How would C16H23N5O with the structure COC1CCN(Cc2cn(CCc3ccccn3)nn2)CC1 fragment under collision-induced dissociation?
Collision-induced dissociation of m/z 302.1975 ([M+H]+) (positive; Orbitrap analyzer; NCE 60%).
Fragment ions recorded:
106.065 (100) C7H8N+
118.065 (36)
44.049 (20) C2H6N+
96.044 (19) C5H6NO+
80.049 (11) C5H6N+
94.065 (10) C6H8N+
128.107 (9) C7H14NO+
120.081 (9)
68.049 (8) C4H6N+
117.057 (7)
70.065 (6) C4H8N+
85.064 (5) C5H9O+
